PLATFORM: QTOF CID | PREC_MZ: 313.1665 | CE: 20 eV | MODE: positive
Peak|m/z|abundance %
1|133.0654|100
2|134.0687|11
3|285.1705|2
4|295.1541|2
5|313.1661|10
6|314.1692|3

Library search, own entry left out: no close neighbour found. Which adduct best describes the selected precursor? [M+H]+. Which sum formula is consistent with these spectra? C17H20N4O2. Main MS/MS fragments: 133.0654 C9H9O+. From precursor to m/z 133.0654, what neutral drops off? C8H12N4O. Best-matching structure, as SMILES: O=C(C1OCCc2ccccc21)N1CCCCC1c1nc[nH]n1.
